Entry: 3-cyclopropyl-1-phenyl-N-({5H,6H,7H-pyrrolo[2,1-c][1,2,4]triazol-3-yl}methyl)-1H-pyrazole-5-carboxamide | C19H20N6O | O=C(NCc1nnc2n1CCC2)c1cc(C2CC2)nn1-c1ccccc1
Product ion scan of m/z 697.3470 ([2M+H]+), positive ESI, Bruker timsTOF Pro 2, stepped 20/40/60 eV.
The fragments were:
349.178 : 100%
211.087 : 13%
122.072 : 7%
332.151 : 3%
CCS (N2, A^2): 249.3
